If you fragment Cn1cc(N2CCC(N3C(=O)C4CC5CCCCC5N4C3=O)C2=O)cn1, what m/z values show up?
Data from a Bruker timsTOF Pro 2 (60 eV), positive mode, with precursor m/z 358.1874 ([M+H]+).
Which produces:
(79.0542 0.33) (C6H7+)
(81.0698 0.30) (C6H9+)
(95.0607 0.15) (C5H7N2+)
(108.0564 0.15) (C5H6N3+)
(110.0715 1.00) (C5H8N3+)
(124.1123 0.24) (C8H14N+)
(136.0874 0.13) (C7H10N3+)
(164.0825 0.47) (C8H10N3O+)
Collision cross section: 185.8
